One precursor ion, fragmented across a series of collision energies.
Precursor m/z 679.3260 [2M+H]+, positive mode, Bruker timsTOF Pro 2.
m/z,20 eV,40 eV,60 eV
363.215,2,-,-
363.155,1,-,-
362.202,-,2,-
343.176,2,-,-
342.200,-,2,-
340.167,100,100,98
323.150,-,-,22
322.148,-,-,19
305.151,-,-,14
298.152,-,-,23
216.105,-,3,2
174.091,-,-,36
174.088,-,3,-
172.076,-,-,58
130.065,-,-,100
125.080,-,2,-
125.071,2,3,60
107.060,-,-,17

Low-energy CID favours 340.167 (C19H22N3O3+), whereas high-energy CID favours 130.065 (C9H8N+).
fragments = 340.167 C19H22N3O3+; 174.091 C11H12NO+; 172.076 C11H10NO+; 130.065 C9H8N+; 125.071 C6H9N2O+; 107.060 C6H7N2+
formula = C19H21N3O3
name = 3-(1-acetyl-2,3-dihydro-1H-indol-3-yl)-N-[4-(hydroxymethyl)pyridin-3-yl]propanamide
smiles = CC(=O)N1CC(CCC(=O)Nc2cnccc2CO)c2ccccc21
